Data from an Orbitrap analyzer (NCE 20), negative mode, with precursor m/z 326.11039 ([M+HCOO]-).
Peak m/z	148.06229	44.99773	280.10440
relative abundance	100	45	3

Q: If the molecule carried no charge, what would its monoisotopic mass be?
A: 281.1124
Q: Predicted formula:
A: C11H15N5O4
Q: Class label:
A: Nucleosides, nucleotides, and analogues / Purine nucleosides
Q: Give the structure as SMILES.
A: CNc1ncnc2c1ncn2C1OC(CO)C(O)C1O
Q: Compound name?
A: N6-Methyladenosine
